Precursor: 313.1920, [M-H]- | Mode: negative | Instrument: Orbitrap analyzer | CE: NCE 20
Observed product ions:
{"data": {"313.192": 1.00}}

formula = C19H26N2O2
